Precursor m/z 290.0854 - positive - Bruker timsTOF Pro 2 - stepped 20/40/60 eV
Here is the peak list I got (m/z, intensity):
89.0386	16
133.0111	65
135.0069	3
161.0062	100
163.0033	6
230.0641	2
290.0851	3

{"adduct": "[M+H]+", "formula": "C15H15NO3S", "smiles": "COC(=O)C1CCCN1C(=O)c1ccc2sccc2c1"}
